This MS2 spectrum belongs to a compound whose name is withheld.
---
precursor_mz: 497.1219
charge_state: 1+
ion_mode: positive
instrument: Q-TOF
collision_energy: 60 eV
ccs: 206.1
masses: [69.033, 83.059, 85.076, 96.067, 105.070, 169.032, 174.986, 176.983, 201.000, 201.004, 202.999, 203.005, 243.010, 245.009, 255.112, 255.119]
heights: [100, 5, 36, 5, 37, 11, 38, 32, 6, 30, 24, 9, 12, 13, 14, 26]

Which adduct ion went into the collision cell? [M+H]+. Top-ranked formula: C21H29BrN4O3S. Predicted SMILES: Cc1ccc(S(=O)(=O)N2CCN(C(=O)CC(C)n3nc(C)c(Br)c3C)CC2)cc1C.
